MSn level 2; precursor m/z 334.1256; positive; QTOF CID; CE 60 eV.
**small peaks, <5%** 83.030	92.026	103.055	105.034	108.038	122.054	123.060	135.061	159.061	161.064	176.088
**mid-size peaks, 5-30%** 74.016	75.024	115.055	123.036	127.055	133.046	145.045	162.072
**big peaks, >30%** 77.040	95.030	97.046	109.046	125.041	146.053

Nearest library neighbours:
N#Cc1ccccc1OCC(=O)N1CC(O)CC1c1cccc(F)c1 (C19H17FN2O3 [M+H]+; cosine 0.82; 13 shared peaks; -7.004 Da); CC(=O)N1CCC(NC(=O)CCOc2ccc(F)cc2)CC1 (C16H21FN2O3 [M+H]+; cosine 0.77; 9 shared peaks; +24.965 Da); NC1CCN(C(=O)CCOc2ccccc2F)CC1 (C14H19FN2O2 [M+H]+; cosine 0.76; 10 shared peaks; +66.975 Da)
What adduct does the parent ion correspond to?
[M+H]+
Which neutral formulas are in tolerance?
C18H17F2NO3 (+2.0 ppm), C15H22Cl2FN3 (+2.5 ppm), C14H16FN7S (+3.4 ppm), C12H20ClN5O4 (-6.2 ppm); 61 CHNOPSFCl formulas within 10 ppm
Which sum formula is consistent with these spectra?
C18H17F2NO3
Annotate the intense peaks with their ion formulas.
145.045 C10H6F+, 127.055 C7H8FO+, 108.038 C7H5F+
Structure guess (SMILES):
O=C(COc1ccccc1F)N1CC(O)CC1c1ccc(F)cc1
Which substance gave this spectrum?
2-(2-fluorophenoxy)-1-[2-(4-fluorophenyl)-4-hydroxypyrrolidin-1-yl]ethan-1-one
